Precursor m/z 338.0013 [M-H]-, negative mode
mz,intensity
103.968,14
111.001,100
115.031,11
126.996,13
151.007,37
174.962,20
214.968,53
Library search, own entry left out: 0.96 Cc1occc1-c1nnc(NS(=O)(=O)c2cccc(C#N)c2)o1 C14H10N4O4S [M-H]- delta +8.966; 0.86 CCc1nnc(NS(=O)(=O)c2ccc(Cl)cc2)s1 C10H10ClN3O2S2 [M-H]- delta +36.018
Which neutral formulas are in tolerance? C11H4ClF2N7O2 (+0.8 ppm), C13H10ClN3O4S (+1.5 ppm), C14H2F5N3O2 (+5.5 ppm); 109 CHNOPSFCl formulas within 10 ppm
Write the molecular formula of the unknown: C13H10ClN3O4S
Compound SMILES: Cc1occc1-c1nnc(NS(=O)(=O)c2ccc(Cl)cc2)o1
MS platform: Bruker timsTOF Pro 2
Collision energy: 60 eV
CCS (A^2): 174.9
